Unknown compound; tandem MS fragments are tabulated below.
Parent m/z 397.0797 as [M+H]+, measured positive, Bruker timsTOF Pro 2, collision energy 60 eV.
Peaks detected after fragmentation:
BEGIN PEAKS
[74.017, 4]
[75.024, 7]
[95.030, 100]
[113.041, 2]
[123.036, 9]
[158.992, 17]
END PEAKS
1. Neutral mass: 396.0711
2. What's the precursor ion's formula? C18H19ClFN2O3S+
3. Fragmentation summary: 158.992 C6H4FO2S+; 95.030 C6H4F+
4. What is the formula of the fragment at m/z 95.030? C6H4F+
5. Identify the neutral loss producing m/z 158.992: C12H15ClN2O
6. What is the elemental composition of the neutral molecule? C18H18ClFN2O3S
7. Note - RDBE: 10
8. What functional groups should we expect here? amide; sulfonamide; benzene ring; aryl fluoride; aryl chloride
9. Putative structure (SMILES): CN(CC(=O)N1CCCc2cccc(Cl)c21)S(=O)(=O)c1ccc(F)cc1
